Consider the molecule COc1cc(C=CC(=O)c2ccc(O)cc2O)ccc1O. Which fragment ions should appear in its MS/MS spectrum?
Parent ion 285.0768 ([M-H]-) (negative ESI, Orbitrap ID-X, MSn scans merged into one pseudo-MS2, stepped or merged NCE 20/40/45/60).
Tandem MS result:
```
[41.003,8.4]
[65.003,6.6]
[91.019,25.4] "C6H3O-"
[92.027,43.0] "C6H4O-"
[106.042,2.2] "C7H6O-"
[108.021,4.3] "C6H4O2-"
[120.022,7.8] "C7H4O2-"
[134.037,46.0] "C8H6O2-"
[135.008,14.2] "C7H3O3-"
[135.045,2.1] "C8H7O2-"
[148.016,27.0]
[149.060,12.1] "C9H9O2-"
[153.019,8.6]
[269.045,4.2] "C15H9O5-"
[270.052,5.6] "C15H10O5-"
[285.076,100.0] "C16H13O5-"
```
